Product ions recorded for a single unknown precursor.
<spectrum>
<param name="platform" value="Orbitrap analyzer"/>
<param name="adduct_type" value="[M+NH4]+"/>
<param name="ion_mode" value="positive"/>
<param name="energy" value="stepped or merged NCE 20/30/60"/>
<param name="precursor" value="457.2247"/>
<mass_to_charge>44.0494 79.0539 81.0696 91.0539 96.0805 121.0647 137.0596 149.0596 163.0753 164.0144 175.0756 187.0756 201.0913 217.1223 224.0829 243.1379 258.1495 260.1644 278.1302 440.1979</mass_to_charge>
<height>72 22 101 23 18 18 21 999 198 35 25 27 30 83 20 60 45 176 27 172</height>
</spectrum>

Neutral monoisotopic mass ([M+NH4]+): 457.2247 - 18.0338 = 439.1909 Da
Accurate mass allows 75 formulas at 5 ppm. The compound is C24H26FN3O4 (+0.3 ppm, 13 rings plus double bonds).
Assigned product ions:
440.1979 C24H27FN3O4+, loss of ammonia from the adduct (H3N)
260.1644 C16H22NO2+, loss of C8H8FN3O2
163.0753 C10H11O2+, loss of C14H19FN4O2
149.0596 C9H9O2+, loss of C15H21FN4O2
81.0696 C6H9+, loss of C18H21FN4O4
Rough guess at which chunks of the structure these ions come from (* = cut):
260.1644 *N1CC2(CCCC2)c2cc3c(cc2C1C)OCCO3
163.0753 *c1cc2c(cc1C(*)C)OCCO2
81.0696 *CC1(*)CCCC1
Result: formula C24H26FN3O4, SMILES CC1c2cc3c(cc2C2(CCCC2)CN1C(=O)Nc1ccc(F)c(C(N)=O)c1)OCCO3
